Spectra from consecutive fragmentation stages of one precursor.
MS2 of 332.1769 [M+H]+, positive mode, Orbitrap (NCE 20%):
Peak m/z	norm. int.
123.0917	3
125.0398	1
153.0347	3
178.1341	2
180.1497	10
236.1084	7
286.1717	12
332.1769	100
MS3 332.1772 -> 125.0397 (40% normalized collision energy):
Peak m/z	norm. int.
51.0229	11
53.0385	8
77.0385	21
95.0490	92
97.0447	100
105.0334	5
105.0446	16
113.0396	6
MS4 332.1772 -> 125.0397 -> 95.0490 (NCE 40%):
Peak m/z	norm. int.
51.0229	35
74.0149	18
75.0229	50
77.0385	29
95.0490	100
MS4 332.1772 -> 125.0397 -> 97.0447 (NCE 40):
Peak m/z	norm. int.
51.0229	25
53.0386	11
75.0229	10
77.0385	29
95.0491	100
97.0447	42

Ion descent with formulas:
C18H23FN3O2+ -(C11H17N3O)-> C7H6FO+ -(CO)-> C6H6F+
Q: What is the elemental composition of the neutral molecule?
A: C18H22FN3O2
Q: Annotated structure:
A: CCn1cc(C2CCN(C(C(=O)O)c3ccccc3F)CC2)cn1
